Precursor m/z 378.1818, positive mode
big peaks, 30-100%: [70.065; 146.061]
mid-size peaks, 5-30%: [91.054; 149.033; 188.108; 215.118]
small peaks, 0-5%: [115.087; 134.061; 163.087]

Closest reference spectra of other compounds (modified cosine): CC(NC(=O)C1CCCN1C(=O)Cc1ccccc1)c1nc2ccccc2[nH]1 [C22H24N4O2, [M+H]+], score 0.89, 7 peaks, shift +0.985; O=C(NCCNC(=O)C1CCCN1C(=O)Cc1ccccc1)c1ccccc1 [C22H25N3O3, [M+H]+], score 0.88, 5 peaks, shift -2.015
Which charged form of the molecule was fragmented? [M+H]+
Possible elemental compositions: C15H28F4NO3P (+0.6 ppm), C19H24FN3O4 (-1.5 ppm), C22H23N3O3 (+1.5 ppm), C16H24N7O2P (+4.3 ppm); 75 CHNOPSFCl formulas within 10 ppm
Predicted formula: C22H23N3O3
List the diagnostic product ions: 91.054 = benzyl/tropylium; 70.065 = pyrrolinium (proline/pyrrolidine immonium)
Suggested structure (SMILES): c1cccc(CC(=O)N2CCCC2C(=O)NCCc2nc3ccccc3o2)c1
Instrument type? Bruker timsTOF Pro 2
Which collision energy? 40 eV
Collision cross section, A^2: 183.2
